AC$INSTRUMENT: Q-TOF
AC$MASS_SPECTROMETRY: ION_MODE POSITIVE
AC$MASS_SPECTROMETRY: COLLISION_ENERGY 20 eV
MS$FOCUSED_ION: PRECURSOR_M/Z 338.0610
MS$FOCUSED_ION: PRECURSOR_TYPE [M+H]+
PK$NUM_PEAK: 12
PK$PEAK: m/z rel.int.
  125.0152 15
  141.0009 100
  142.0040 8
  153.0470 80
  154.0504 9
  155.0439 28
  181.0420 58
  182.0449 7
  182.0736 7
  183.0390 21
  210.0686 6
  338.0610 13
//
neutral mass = 337.0539
candidate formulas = C16H16ClNO3S (-0.6 ppm), C10H17ClN5O2PS (+2.4 ppm), C11H16ClF4NO2S (+3.2 ppm), C19H9F2NO3 (-3.9 ppm), C14H9F2N3O5 (+8.0 ppm); 96 CHNOPSFCl formulas within 10 ppm
formula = C16H16ClNO3S
diagnostic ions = 125.0152 = chlorobenzyl
smiles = CC(Cc1ccccc1Cl)C(=O)NCc1ccc(C(=O)O)s1
name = 5-({2-[(2-chlorophenyl)methyl]propanamido}methyl)thiophene-2-carboxylic acid
